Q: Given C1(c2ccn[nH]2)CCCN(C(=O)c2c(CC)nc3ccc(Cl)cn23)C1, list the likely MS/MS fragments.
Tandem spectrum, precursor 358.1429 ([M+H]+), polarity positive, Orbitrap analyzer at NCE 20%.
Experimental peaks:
#mass	I(rel) %
161.071	4
178.098	100
181.053	84
207.032	28
358.143	66
